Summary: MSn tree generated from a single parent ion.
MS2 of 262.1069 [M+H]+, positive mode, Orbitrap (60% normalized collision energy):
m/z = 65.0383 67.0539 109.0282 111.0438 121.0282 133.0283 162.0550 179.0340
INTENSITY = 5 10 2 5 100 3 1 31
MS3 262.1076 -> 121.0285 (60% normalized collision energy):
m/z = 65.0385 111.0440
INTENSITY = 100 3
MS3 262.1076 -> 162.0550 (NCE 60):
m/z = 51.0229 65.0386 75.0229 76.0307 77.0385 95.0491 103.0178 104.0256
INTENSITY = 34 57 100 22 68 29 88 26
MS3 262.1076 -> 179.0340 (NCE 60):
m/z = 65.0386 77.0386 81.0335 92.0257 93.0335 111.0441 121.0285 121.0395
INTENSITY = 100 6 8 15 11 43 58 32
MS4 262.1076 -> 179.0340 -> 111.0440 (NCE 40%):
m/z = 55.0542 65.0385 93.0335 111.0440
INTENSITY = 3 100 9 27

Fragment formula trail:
C14H16NO4+ -(C7H11NO2)-> C7H5O2+
C14H16NO4+ -(C5H8O2)-> C9H8NO2+
C14H16NO4+ -(C5H9N)-> C9H7O4+
formula: C14H15NO4
smiles: O=C(O)COc1ccc(C(=O)N2CC=CCC2)cc1
